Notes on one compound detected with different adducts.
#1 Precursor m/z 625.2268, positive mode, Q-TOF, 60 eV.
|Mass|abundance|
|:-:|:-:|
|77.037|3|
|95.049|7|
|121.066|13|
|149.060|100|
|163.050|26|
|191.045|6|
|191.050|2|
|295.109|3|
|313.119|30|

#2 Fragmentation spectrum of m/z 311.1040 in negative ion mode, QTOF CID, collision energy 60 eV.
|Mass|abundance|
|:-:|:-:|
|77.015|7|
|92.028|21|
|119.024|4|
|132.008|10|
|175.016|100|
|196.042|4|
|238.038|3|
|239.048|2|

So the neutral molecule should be 312.1098 from 625.2268 as [2M+H]+; 312.1113 from 311.1040 as [M-H]-.
{"formula": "C17H16N2O4", "fragments": "from the [M-H]- precursor, 175.016 C8H3N2O3-; 132.008 C7H2NO2-; 119.024 C6H3N2O-; 92.028 C6H4O-", "smiles": "CCOc1cccc(C(=O)Nc2ccc3c(c2)oc(=O)n3C)c1", "name": "3-ethoxy-N-(3-methyl-2-oxo-2,3-dihydro-1,3-benzoxazol-6-yl)benzamide"}
